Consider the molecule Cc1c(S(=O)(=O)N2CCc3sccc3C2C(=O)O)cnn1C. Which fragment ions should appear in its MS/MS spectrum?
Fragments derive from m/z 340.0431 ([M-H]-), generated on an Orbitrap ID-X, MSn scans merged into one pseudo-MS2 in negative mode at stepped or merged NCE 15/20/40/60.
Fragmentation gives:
strong (>30%): 95.0614 [C5H7N2-] 159.0233 [C5H7N2O2S-]
medium (5-30%): 80.0380 [C4H4N2-] 93.0458 [C5H5N2-]
weak (<5%): 51.0240 79.0302 [C4H3N2-] 63.9624 [O2S-]
